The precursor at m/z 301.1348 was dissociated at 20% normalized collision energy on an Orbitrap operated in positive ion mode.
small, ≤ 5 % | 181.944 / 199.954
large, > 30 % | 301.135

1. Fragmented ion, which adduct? [M+H]+
2. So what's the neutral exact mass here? 300.1274
3. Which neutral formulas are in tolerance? C17H17FN2O2 (+0.4 ppm), C14H21ClF4 (+2.4 ppm), C9H21FN4O4S (+2.6 ppm), C14H18F2N2O3 (-3.4 ppm), C9H24N4O3S2 (-4.9 ppm); 18 CHNOPSFCl formulas within 5 ppm
4. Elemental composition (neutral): C17H17FN2O2
